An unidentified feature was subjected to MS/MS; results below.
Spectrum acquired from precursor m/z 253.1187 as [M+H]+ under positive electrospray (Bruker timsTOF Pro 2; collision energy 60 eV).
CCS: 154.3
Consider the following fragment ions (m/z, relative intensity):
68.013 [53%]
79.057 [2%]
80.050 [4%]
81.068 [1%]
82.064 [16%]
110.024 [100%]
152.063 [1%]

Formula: C12H16N2O4
Smiles: Cc1ocnc1C(=O)N1CCC(CC(=O)O)CC1
Name: 2-[1-(5-methyl-1,3-oxazole-4-carbonyl)piperidin-4-yl]acetic acid
